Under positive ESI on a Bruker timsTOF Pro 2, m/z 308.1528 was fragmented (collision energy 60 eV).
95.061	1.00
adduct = [M+H]+
candidate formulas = C12H23FN3O3P (-1.9 ppm), C14H18FN5O2 (+3.5 ppm), C8H20F3N5O4 (-4.0 ppm), C11H22ClF4N3 (+5.5 ppm), C9H21N7O3S (+9.3 ppm); 26 CHNOPSFCl formulas within 10 ppm
formula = C14H18FN5O2
precursor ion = C14H19FN5O2+
smiles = Cn1cc(CN2CC(F)CC2CNC(=O)c2ccon2)cn1
